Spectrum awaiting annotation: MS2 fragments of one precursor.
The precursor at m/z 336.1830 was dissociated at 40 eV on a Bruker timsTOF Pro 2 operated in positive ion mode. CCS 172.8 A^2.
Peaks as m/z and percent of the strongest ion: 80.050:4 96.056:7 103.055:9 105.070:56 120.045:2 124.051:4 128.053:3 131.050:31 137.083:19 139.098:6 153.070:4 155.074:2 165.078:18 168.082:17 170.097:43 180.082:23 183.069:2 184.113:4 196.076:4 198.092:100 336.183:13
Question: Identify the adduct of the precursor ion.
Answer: [M+H]+
Question: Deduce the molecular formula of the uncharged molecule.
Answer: C19H21N5O
Question: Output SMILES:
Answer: Cc1nnc2n1CCN(C(=O)c1cccn1CCc1ccccc1)C2
Question: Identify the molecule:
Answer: 2-{3-methyl-5H,6H,7H,8H-[1,2,4]triazolo[4,3-a]pyrazine-7-carbonyl}-1-(2-phenylethyl)-1H-pyrrole
